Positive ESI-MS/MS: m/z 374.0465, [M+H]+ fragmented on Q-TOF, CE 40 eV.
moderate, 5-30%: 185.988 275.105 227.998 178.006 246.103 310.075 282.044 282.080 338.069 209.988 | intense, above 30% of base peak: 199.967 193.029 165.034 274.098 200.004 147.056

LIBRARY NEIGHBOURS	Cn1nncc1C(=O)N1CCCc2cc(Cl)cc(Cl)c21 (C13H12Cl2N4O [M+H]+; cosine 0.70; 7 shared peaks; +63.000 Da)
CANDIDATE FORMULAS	C9H15ClF3NO9 (+1.3 ppm), C9H11F3N5O6P (-1.8 ppm), C18H13Cl2N3O2 (+2.0 ppm), C8H16ClF3N3O6P (-6.7 ppm); 166 CHNOPSFCl formulas within 10 ppm
FORMULA	C18H13Cl2N3O2
PRECURSOR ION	C18H14Cl2N3O2+
FRAGMENTS	275.105 C17H13N3O+, 274.098 C17H12N3O+, 227.998 C10H8Cl2NO+, 200.004 C9H8Cl2N+, 199.967 C8H4Cl2NO+, 185.988 C8H6Cl2N+, 178.006 C9H5ClNO+, 147.056 C8H7N2O+
SMILES	O=C(c1cc(-c2cccnc2)on1)N1CCCc2cc(Cl)cc(Cl)c21
NAME	6,8-dichloro-1-[5-(pyridin-3-yl)-1,2-oxazole-3-carbonyl]-1,2,3,4-tetrahydroquinoline
